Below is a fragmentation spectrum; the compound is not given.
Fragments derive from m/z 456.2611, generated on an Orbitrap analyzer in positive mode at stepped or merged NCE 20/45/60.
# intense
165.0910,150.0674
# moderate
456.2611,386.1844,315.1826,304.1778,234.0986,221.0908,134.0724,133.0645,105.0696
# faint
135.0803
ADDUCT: [M]+
PRECURSOR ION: C24H34N5O4+
FRAGMENTS: 234.0986 C10H12N5O2+; 165.0910 C10H13O2+; 150.0674 C9H10O2+
FORMULA: C24H34N5O4+
GROUPS: imide, methoxy, urea, guanidine, benzene ring
SMILES: COc1ccc(CC[N+]2=C3N=C4C(C(=O)N(CCC(C)C)C(=O)N4C)N3CCC2)cc1OC
